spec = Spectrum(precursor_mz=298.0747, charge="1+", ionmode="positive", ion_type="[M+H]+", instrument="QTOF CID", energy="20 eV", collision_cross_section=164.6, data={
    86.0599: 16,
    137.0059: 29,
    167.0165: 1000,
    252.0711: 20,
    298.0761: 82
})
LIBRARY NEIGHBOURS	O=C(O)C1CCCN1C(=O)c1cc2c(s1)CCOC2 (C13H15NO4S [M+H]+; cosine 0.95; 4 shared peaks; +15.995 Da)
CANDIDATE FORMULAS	C13H15NO5S (+1.1 ppm), C14H17ClNO2P (-3.8 ppm), C9H6F3N9 (-8.1 ppm), C13H12FNO6 (+8.6 ppm), C13H16ClN3OS (-9.6 ppm); 46 CHNOPSFCl formulas within 10 ppm
FORMULA	C13H15NO5S
SMILES	O=C(O)C1CN(C(=O)c2cc3c(s2)CCOC3)CCO1
